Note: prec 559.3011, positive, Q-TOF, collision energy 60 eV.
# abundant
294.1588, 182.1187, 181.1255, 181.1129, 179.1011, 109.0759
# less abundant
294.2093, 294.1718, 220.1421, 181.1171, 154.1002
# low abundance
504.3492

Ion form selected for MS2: [2M+H]+
Composition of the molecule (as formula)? C15H21NO4
Translate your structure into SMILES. CC1CN(CCOc2ccccc2C(=O)O)C(C)CO1
